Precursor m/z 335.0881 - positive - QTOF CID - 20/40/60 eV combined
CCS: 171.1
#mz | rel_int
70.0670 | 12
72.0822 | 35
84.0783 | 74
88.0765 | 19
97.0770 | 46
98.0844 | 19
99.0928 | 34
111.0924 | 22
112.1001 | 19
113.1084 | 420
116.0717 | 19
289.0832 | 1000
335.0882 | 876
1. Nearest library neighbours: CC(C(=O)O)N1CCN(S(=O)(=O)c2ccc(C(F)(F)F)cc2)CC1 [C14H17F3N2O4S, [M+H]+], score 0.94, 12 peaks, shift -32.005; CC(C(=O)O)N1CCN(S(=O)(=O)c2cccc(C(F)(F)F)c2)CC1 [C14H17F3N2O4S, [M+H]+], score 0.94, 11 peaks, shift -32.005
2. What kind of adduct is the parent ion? [M+H]+
3. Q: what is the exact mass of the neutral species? 334.0799
4. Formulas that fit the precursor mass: C21H12F2O2 (+0.9 ppm), C14H12F2N6S (-1.2 ppm), C13H16F2N2O4S (+2.8 ppm), C16H13ClF2N4 (+3.4 ppm); 100 CHNOPSFCl formulas within 10 ppm
5. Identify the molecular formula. C13H16F2N2O4S
6. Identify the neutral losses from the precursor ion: CH2O2 (formic acid (or H2O + CO)) to 289.0832
7. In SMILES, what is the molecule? O=S(=O)(c1c(F)cccc1F)N1CCN(C(C)C(=O)O)CC1
8. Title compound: 2-[4-(2,6-difluorobenzenesulfonyl)piperazin-1-yl]propanoic acid
